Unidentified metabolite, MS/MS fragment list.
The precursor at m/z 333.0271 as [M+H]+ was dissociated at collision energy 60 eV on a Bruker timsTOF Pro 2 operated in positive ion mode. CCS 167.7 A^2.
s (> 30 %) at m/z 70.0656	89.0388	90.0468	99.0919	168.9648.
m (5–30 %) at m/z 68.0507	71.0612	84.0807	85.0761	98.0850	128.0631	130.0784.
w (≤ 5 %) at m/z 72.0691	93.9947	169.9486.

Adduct [M+H]+ -> M = 333.0271 - 1.0073 = 332.0198 Da
Elemental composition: C12H17BrN2O2S, +1.2 ppm, RDBE 5.
How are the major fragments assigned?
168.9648 C7H6Br+, loss of C5H12N2O2S
99.0919 C5H11N2+, loss of C7H7BrO2S
90.0468 C7H6+, loss of C5H12BrN2O2S
89.0388 C7H5+, loss of C5H13BrN2O2S
70.0656 C4H8N+, loss of C8H10BrNO2S; pyrrolinium (proline/pyrrolidine immonium)
Fragment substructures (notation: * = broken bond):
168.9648 *c1cc(Br)ccc1C
99.0919 *N(C)C1CCNC1
90.0468 *c1ccc(C)c(*)c1
89.0388 *c1ccc(C)c(*)c1
The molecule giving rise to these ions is Cc1ccc(Br)cc1S(=O)(=O)N(C)C1CCNC1 (C12H17BrN2O2S).
